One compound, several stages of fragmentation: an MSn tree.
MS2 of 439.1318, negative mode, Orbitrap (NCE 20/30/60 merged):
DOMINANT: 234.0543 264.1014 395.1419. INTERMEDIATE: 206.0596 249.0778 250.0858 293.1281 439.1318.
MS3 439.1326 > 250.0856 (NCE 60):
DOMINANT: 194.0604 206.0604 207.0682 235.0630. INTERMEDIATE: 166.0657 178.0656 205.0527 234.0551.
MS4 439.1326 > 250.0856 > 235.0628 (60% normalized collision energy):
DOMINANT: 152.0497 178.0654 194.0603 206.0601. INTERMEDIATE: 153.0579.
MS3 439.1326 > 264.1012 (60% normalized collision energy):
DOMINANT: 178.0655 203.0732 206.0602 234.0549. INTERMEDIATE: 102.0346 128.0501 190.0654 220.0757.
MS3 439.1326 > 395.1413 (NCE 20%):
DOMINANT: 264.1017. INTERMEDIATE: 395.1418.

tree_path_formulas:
C23H23N2O5S- -(C7H11NO3S)-> C16H12NO2- -(CH3)-> C15H9NO2-
C23H23N2O5S- -(C6H9NO3S)-> C17H14NO2-
C23H23N2O5S- -(CO2)-> C22H23N2O3S-
{"adduct": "[M-H]-", "formula": "C23H24N2O5S", "class": "Phenylquinolines", "smiles": "COc1ccc(-c2cc(C(=O)NC(CCSC)C(=O)O)c3ccccc3n2)cc1OC"}
